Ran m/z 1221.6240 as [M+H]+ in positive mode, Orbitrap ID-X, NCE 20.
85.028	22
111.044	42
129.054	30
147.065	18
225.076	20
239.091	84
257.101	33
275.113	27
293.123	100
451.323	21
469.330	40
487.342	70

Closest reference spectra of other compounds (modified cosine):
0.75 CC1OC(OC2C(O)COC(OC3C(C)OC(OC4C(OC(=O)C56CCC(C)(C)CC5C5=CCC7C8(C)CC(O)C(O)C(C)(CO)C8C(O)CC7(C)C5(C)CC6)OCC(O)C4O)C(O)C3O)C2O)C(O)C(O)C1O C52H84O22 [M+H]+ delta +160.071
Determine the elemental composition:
C59H96O26
What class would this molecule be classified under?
Prenol lipids / Terpene glycosides
Report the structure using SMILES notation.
CC1(C)CCC2(C(=O)OC3OC(C)C(O)C(O)C3OC3OC(C)C(OC4OCC(O)C(OC5OC(C)C(O)C(O)C5O)C4O)C(O)C3O)C(O)CC3(C)C(=CCC4C5(C)CC(O)C(OC6OC(C)C(O)C(O)C6O)C(C)(CO)C5CCC43C)C2C1
What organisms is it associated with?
Bellis perennis, Aster bellidiastrum
